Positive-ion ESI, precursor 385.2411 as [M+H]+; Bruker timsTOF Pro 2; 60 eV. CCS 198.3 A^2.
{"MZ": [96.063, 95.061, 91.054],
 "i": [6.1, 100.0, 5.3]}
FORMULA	C22H29FN4O
FRAGMENTS	95.061 C5H7N2+, 91.054 C7H7+
DIAGNOSTIC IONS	91.054 = benzyl/tropylium
SMILES	C1CC(C(=O)NCC2CC(F)CN2Cc2ccnn2C)CC1c1ccccc1
